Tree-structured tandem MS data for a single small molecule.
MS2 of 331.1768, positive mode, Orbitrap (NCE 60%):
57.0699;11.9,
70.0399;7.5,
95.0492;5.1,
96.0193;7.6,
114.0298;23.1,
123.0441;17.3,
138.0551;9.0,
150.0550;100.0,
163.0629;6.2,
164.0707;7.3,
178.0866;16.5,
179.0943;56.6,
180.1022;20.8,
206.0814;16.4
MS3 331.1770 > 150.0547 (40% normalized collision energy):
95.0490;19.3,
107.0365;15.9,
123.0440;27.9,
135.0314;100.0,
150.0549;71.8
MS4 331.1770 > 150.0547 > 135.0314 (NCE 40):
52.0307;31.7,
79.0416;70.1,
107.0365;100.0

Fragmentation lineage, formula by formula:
C17H23N4O3+ -(C9H15N3O)-> C8H8NO2+ -(CH3)-> C7H5NO2+
{"adduct": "[M+H]+", "formula": "C17H22N4O3", "smiles": "COc1ccc2c(c1)N(C(=O)c1ncn(C(C)(C)C)n1)CC(C)O2"}
